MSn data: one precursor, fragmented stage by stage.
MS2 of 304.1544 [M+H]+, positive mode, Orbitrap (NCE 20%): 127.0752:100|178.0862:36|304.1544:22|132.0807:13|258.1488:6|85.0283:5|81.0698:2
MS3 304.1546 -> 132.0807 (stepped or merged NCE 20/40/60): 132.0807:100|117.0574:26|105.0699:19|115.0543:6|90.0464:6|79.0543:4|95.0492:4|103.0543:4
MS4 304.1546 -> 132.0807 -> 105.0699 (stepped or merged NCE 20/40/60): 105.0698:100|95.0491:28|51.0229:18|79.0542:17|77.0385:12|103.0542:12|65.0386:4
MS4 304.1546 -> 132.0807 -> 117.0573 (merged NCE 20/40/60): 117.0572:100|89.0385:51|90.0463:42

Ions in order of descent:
C17H22NO4+ -(C8H12O4)-> C9H10N+ -(CHN)-> C8H9+
C17H22NO4+ -(C8H12O4)-> C9H10N+ -(CH3)-> C8H7N+
FORMULA: C17H21NO4
SMILES: c12ccccc1C(C(=O)O)N(C(=O)CCC1CCCO1)CC2
